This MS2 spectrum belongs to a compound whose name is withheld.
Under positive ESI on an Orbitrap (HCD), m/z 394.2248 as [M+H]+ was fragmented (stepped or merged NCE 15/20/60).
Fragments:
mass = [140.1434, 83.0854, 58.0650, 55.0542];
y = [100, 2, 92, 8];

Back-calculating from [M+H]+, 394.2248 - 1.0073 yields a neutral mass of 393.2175 Da.
A 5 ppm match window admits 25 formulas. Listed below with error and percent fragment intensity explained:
C16H33Cl2N7 +0.2 ppm, 100%
C22H27N5O2 +2.7 ppm, 100%
C17H28ClN9 +4.8 ppm, 100%
Coverage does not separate C22H27N5O2 from C16H33Cl2N7; the formula is C22H27N5O2 (+2.7 ppm, RDBE 12).
Key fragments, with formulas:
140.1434 C9H18N+, loss of C13H10N4O2
58.0650 C3H8N+, loss of C19H20N4O2
55.0542 C4H7+, loss of C18H21N5O2
Interpreted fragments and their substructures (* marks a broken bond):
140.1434 *C1CC(C)(C)NC(C)(C)C1
Compound: Branaplam. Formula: C22H27N5O2. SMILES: CC1(C)CC(Oc2ccc(-c3ccc(-c4cn[nH]c4)cc3O)nn2)CC(C)(C)N1.
Alternative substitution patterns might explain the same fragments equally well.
